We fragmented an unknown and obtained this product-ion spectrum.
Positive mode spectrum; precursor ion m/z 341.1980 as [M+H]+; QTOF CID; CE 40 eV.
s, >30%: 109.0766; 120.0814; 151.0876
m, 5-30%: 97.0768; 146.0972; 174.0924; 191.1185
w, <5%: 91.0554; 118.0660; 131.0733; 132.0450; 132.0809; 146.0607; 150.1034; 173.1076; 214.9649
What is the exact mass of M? 340.1899
Formula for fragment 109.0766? C6H9N2+
The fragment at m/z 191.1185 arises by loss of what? C8H10N2O
Top-ranked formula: C19H24N4O2
What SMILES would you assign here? Cc1ccc(N2CCC(NC(=O)CCc3cnn(C)c3C)C2=O)cc1
